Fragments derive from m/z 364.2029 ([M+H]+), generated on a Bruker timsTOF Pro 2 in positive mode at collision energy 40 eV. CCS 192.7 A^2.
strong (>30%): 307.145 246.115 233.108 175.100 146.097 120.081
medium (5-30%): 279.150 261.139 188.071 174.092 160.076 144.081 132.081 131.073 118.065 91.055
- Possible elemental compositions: C15H25N9S (+0.7 ppm), C12H26FN9OS (-2.4 ppm), C22H25N3O2 (+2.6 ppm), C17H23F2N7 (-7.4 ppm), C15H30FN5S2 (+8.1 ppm); 42 CHNOPSFCl formulas within 10 ppm
- Molecular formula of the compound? C22H25N3O2
- What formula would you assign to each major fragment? 307.145 C19H19N2O2+, 246.115 C17H14N2+, 233.108 C16H13N2+, 175.100 C11H13NO+, 146.097 C10H12N+
- What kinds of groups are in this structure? amide; lactam; aniline nitrogen; benzene ring
- Annotation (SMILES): Cc1ccc(N2CCC(Nc3cc(C(=O)NC4CC4)ccc3C)C2=O)cc1
